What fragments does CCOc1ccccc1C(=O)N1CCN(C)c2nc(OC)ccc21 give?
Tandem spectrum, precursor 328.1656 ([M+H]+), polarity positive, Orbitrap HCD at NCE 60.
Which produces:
65.0383 12
91.0540 16
93.0696 28
103.0540 24
121.0283 100
121.0645 81
131.0490 28
164.0820 51
